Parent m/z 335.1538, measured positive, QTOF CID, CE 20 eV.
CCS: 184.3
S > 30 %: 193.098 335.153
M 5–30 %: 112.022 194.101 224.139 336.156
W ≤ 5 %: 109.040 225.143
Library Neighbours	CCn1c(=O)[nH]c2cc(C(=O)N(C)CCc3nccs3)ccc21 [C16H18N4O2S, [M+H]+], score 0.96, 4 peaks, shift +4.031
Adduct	[M+H]+
Formula	C16H22N4O2S
Fragments	224.139 C11H18N3O2+; 193.098 C10H13N2O2+; 112.022 C5H6NS+
Smiles	Cc1c(C(=O)N(C)CCc2nccs2)cnn1C1CCOCC1
